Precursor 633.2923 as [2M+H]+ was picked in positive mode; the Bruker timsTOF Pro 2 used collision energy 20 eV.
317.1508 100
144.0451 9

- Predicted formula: C17H20N2O4
- Fragment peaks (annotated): 317.1508 C17H21N2O4+, 144.0451 C9H6NO+
- Predicted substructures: carboxylic acid, amide, benzene ring, indole
- What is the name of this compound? 3-[1-(1H-indol-5-yl)-N-(oxan-4-yl)formamido]propanoic acid
- Canonical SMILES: O=C(O)CCN(C(=O)c1ccc2[nH]ccc2c1)C1CCOCC1
